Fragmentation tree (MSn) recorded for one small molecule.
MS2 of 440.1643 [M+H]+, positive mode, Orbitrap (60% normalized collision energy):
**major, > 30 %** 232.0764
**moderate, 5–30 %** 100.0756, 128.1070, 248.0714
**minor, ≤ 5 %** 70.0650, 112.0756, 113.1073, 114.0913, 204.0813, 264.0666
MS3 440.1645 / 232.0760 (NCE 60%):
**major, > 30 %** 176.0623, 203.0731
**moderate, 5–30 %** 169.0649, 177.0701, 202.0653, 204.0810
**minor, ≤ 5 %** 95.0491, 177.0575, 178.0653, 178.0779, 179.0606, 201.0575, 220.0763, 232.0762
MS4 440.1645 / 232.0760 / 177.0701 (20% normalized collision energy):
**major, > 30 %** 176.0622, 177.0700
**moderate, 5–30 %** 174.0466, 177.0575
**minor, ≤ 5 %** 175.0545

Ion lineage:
C23H26N3O4S+, minus C7H16N2O3S gives C16H10NO+, minus C2HNO gives C14H9+
Molecular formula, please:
C23H25N3O4S
Which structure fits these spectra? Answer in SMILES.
O=c1[nH]c2c(c3ccccc13)Cc1cc(S(=O)(=O)NCCCN3CCOCC3)ccc1-2
